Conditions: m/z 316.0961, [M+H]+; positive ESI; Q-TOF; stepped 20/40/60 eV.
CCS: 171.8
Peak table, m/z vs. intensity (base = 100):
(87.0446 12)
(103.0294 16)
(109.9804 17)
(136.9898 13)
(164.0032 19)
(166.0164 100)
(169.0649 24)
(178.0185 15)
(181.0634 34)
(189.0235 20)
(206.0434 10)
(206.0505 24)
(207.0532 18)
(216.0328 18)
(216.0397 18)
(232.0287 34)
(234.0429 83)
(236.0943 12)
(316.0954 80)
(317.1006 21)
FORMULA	C15H14ClN5O
SMILES	N#Cc1cnc(N2CCC(c3nc(C4CC4)no3)C2)c(Cl)c1
